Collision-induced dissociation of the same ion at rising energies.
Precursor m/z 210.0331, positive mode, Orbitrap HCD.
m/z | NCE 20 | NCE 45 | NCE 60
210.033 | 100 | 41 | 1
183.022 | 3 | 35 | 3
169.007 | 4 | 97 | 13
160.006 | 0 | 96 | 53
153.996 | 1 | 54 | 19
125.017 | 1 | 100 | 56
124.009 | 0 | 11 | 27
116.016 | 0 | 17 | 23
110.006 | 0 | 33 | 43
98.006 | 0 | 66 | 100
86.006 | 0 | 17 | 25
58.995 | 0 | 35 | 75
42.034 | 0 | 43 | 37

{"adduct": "[M+H]+", "formula": "C8H7N3O2S", "smiles": "Cn1cc(-c2ncc(C(=O)O)s2)cn1"}
